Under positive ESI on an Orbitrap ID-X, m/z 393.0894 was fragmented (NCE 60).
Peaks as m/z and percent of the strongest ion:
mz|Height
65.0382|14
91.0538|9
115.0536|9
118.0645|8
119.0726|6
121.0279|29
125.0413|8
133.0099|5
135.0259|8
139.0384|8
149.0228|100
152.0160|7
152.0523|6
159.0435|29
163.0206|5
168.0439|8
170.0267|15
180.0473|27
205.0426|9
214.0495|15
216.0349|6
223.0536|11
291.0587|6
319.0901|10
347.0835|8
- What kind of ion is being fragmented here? [M+H]+
- Chemical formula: C21H16N2O4S
- Write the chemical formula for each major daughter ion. 319.0901 C19H15N2OS+, 205.0426 C10H9N2OS+, 121.0279 C7H5O2+
- Name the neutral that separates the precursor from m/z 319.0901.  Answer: C2H2O3
- Assign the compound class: Thienopyrimidines
- Predicted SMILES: OC(=O)c1cccc(-c2ccc(-c3nc4sc5c(c4c(=O)[nH]3)CCCC5)o2)c1
